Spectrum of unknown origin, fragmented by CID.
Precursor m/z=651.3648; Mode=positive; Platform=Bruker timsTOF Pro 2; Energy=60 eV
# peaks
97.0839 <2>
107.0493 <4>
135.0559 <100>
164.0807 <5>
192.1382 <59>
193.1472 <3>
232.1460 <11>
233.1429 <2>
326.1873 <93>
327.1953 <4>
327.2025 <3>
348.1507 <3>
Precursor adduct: [2M+H]+. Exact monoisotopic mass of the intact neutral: 325.1790. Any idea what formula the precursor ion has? C38H47N6O4+. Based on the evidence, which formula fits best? C19H23N3O2. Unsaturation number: 10. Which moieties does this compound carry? amide, benzene ring, piperidine, pyrazole. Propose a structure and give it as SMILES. O=C(c1n[nH]c2c1CCC2)N1CCCC(COc2ccccc2)C1.
